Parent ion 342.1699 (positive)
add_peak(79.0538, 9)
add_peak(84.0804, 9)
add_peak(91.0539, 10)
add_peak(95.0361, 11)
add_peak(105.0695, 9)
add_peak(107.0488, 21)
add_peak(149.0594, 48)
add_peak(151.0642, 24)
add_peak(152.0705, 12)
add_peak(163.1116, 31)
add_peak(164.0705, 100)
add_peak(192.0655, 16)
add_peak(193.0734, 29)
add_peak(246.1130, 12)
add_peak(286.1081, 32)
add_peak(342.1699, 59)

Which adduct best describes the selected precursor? [M+H]+. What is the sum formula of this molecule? C20H23NO4. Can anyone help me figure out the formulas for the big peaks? 193.0734 C10H11NO3+, 164.0705 C9H10NO2+, 149.0594 C9H9O2+. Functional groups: amide, alcohol, benzene ring. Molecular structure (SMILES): CCC(C(=O)NCCC(O)c1ccc2c(c1)OCO2)c1ccccc1. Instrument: Orbitrap ID-X. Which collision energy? NCE 20/30/60 merged.
